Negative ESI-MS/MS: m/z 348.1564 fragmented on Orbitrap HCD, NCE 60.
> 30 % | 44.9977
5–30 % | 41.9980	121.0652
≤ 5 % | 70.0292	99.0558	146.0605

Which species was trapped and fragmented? [M+HCOO]-
Formula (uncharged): C16H21N3O3
Identify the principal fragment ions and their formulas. 121.0652 C8H9O-, 99.0558 C4H7N2O-, 41.9980 CNO-
Diagnostic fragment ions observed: 41.9980 = cyanate
Structure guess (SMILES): CCc1cccc2c1OCCC2NC(=O)N1CCNC(=O)C1
